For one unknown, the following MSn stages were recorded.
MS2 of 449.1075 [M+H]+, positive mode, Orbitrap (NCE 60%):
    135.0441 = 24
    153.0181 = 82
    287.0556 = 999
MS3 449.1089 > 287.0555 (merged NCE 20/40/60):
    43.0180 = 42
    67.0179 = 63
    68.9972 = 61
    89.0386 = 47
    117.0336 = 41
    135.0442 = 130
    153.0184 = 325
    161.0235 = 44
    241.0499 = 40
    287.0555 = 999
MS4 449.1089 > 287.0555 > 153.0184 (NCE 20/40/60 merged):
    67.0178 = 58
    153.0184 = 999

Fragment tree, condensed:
C21H21O11+ -(C6H10O5)-> C15H11O6+
FORMULA	C21H20O11
NP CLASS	Shikimates and Phenylpropanoids; Flavonoids
NAME	luteolin-4'-o-glucoside
SMILES	O=c1cc(-c2ccc(OC3OC(CO)C(O)C(O)C3O)c(O)c2)oc2cc(O)cc(O)c12
REPORTED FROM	Punica granatum, Pseudognaphalium affine and others
